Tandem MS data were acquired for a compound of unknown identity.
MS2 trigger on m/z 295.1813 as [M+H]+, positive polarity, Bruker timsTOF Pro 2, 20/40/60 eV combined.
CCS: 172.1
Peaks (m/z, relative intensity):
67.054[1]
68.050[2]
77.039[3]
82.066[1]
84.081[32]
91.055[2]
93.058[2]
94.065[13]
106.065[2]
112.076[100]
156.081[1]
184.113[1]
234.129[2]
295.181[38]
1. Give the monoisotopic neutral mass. 294.1732
2. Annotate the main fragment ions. 112.076 C6H10NO+, 94.065 C6H8N+, 84.081 C5H10N+, 77.039 C6H5+
3. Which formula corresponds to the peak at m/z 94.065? C6H8N+
4. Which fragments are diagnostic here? 91.055 = benzyl/tropylium; 84.081 = tetrahydropyridinium (piperidine type); 77.039 = phenyl
5. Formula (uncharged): C19H22N2O
6. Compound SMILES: O=C(Nc1ccccc1Cc1ccccc1)C1CCNCC1
7. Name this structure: N-(2-benzylphenyl)piperidine-4-carboxamide
